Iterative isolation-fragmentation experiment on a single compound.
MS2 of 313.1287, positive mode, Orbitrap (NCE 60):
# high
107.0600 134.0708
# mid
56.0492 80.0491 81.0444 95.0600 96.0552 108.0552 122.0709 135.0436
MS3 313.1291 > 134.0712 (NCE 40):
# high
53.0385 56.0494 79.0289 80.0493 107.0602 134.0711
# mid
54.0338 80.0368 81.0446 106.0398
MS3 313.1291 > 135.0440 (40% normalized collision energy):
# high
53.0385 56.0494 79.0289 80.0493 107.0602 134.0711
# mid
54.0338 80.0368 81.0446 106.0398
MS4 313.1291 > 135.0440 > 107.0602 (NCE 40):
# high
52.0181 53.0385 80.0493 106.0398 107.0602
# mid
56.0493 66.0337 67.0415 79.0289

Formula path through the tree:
C16H17N4O3+ -(C9H9NO3)-> C7H8N3+
C16H17N4O3+ -(C8H10N4O)-> C8H7O2+
1. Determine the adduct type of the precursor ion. [M+H]+
2. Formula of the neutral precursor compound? C16H16N4O3
3. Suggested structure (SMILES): O=C(Cc1ccc2c(c1)OCO2)N1CC(Nc2ccncn2)C1
